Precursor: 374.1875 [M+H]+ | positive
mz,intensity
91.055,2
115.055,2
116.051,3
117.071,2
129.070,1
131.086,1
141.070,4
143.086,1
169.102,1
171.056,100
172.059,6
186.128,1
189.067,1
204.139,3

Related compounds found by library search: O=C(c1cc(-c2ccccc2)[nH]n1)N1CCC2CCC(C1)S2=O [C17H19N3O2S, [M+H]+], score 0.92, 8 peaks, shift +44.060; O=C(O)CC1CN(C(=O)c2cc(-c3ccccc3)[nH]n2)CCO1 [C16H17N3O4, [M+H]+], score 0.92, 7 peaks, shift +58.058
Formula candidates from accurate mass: C15H27F4N3OS (-2.3 ppm), C23H23N3O2 (+3.2 ppm), C10H25F2N9O2S (-4.8 ppm); 67 CHNOPSFCl formulas within 10 ppm
Identify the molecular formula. C23H23N3O2
Which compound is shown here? 5-phenyl-3-{3-phenyl-octahydropyrano[4,3-b]pyrrole-1-carbonyl}-1H-pyrazole
Propose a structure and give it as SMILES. O=C(c1cc(-c2ccccc2)[nH]n1)N1CC(c2ccccc2)C2COCCC21
Instrument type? Bruker timsTOF Pro 2
Which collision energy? 40 eV
Collision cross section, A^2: 195.9
